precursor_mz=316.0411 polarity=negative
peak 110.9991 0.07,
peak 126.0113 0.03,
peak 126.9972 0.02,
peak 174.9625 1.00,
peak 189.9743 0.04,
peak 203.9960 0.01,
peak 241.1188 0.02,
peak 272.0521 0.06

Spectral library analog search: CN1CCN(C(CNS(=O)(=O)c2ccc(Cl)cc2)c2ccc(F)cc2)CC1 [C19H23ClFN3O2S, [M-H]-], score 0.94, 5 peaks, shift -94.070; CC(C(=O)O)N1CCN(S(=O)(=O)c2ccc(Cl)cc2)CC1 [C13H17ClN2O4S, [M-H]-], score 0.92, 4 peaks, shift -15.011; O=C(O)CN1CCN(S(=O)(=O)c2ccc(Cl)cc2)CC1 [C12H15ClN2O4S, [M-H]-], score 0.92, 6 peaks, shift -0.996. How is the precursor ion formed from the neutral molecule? [M-H]-. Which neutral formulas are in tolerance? C13H16ClNO4S (-1.5 ppm), C12H5F2N7O2 (+3.5 ppm), C9H15ClF2N3O3P (-7.5 ppm), C20H6F3N (+9.9 ppm); 74 CHNOPSFCl formulas within 10 ppm. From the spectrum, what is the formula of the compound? C13H16ClNO4S. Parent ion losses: CO2 (carbon dioxide) to 272.0521. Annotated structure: CCC1C(C(=O)O)CCN1S(=O)(=O)c1cccc(Cl)c1. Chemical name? 1-(3-chlorobenzenesulfonyl)-2-ethylpyrrolidine-3-carboxylic acid. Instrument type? Bruker timsTOF Pro 2. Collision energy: 40 eV. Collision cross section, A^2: 174.4.
